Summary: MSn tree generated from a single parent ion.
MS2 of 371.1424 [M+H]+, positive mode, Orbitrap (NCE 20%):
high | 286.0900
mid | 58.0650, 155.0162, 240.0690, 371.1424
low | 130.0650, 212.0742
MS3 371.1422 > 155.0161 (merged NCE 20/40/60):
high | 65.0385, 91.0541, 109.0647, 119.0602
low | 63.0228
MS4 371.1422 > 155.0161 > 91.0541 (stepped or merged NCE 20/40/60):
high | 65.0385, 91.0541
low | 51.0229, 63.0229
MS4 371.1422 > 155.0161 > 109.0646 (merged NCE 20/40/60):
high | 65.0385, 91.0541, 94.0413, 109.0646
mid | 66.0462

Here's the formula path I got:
C20H23N2O3S+ -(C13H16N2O)-> C7H7O2S+ -(O2S)-> C7H7+
What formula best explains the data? C20H22N2O3S
Putative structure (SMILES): Cc1ccc(S(=O)(=O)N2Cc3ccccc3CC2C(=O)N2CCC2)cc1
